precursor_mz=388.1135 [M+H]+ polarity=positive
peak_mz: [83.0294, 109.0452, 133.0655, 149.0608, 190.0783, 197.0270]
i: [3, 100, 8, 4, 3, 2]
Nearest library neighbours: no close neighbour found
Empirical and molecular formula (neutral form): C19H18FN3O3S
Structure, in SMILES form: CC1Cc2cc(S(=O)(=O)Nc3ccnn3Cc3ccc(F)cc3)ccc2O1
Instrument: Bruker timsTOF Pro 2
Collision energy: 40 eV
CCS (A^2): 192.9
